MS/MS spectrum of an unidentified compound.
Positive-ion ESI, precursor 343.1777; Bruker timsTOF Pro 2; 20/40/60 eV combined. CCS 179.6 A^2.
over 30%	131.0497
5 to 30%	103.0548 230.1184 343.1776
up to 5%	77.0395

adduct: [M+H]+
formula: C18H22N4O3
smiles: CCn1c(C2CC(OC)CN2Cc2coc3ccccc23)n[nH]c1=O
